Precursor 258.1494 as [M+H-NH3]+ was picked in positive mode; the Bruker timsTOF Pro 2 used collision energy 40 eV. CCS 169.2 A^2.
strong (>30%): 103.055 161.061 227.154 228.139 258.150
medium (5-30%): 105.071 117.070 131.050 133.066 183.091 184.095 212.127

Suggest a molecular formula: C16H22N2O2
Give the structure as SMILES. NCC1CCCCN1C(=O)c1cccc2c1CCOC2
Identity: 1-[1-(3,4-dihydro-1H-2-benzopyran-5-carbonyl)piperidin-2-yl]methanamine
